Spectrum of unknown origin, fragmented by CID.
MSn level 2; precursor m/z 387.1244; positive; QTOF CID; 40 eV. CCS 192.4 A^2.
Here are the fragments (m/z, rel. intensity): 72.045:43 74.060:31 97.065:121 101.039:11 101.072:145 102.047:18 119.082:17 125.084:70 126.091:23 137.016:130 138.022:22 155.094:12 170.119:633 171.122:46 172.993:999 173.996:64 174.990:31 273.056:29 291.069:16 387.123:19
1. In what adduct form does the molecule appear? [M+H]+
2. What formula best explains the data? C18H24Cl2N2O3
3. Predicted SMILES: CC(NC(=O)CN1CCOC2(CCOCC2)C1)c1ccc(Cl)cc1Cl
